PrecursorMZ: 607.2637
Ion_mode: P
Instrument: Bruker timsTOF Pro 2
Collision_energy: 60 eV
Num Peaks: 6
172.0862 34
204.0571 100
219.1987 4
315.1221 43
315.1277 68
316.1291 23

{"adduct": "[2M+Na]+", "neutral_mass": "292.1358", "fragments": "204.0571 C8H11N3NaS+", "formula": "C14H20N4OS", "groups": "amide, thioether", "name": "N-cyclopropyl-2-[(4,5-dicyclopropyl-4H-1,2,4-triazol-3-yl)sulfanyl]propanamide", "smiles": "CC(Sc1nnc(C2CC2)n1C1CC1)C(=O)NC1CC1"}
